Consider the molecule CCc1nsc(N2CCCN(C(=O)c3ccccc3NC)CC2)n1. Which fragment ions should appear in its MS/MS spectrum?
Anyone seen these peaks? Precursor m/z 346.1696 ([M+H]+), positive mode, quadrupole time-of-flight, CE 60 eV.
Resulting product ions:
# dominant, > 30 %
77.0396 [C6H5+]	79.0551 [C6H7+]	91.0552 [C7H7+]	106.0659 [C7H8N+]	116.0503 [C8H6N+]	134.0608 [C8H8NO+]
# intermediate, 5–30 %
89.0400 [C7H5+]	105.0345 [C7H5O+]	132.0452 [C8H6NO+]
CCS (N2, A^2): 171.1
